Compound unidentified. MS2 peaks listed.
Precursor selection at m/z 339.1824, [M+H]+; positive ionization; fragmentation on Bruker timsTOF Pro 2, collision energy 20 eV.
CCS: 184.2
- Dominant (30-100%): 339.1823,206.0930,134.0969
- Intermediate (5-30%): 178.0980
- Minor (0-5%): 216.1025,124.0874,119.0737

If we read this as [M+H]+, the neutral should be 339.1824 - 1.0073 = 338.1751 Da.
Mass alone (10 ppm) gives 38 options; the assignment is C19H22N4O2, error +2.5 ppm, RDBE 11.
With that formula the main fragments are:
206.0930 C10H12N3O2+, loss of C9H11N
178.0980 C9H12N3O+, loss of C10H11NO
134.0969 C9H12N+, loss of C10H11N3O2
Interpreted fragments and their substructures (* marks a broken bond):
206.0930 *C(=O)CC(*)C(=O)N1CCCc2n[nH]cc21
134.0969 *CN(*)c1ccccc1CC
Identity: 1-(2-ethylphenyl)-4-{2H,4H,5H,6H,7H-pyrazolo[4,3-b]pyridine-4-carbonyl}pyrrolidin-2-one, C19H22N4O2, structure CCc1ccccc1N1CC(C(=O)N2CCCc3n[nH]cc32)CC1=O.
